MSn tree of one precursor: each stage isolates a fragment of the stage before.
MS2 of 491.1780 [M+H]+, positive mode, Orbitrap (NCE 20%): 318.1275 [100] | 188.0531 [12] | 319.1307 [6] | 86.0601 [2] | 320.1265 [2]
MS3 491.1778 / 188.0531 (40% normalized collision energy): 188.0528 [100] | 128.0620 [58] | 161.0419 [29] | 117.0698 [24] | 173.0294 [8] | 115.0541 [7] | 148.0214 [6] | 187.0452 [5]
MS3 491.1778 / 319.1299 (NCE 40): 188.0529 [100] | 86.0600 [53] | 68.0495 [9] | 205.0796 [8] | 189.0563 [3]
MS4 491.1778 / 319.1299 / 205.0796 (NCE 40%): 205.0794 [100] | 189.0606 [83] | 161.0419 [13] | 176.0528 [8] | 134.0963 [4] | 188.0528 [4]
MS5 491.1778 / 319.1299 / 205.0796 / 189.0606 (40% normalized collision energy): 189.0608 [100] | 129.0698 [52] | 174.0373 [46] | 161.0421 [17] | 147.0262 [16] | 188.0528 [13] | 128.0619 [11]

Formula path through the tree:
C23H31N4O4S2+, minus C12H21N3O4S gives C11H10NS+
1. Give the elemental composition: C23H30N4O4S2
2. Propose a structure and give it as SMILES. CC(=O)NC(C(=O)N1CC(O)CC1C(=O)NCc1ccc(-c2scnc2C)cc1)C(C)(C)S
